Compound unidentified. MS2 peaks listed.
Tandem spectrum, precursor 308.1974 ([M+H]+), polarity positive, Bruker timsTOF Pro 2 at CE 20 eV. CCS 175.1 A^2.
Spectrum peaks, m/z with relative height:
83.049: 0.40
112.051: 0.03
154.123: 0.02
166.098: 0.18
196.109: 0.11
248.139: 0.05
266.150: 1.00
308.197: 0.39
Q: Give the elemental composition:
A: C16H25N3O3
Q: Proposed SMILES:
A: CCC1CN(C(=O)c2ccnn2C(C)C)CC2(CCOC2)O1
